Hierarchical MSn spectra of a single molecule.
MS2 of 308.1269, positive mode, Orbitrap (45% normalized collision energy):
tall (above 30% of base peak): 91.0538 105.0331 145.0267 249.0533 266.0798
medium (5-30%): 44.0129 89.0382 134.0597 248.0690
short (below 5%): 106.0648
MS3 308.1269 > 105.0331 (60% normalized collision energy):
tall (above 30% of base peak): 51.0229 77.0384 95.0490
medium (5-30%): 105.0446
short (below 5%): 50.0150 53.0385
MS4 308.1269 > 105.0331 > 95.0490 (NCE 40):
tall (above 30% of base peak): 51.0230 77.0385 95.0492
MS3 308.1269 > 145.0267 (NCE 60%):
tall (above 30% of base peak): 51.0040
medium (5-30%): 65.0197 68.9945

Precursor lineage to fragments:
C14H18F4NO2+ -(C7H13F4NO)-> C7H5O+
C14H18F4NO2+ -(C10H13NO)-> C4H5F4O+
Q: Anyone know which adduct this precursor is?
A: [M+H]+
Q: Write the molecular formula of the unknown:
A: C14H17F4NO2
Q: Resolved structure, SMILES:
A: CC(C)NC(=O)c1ccc(COCC(F)(F)C(F)F)cc1
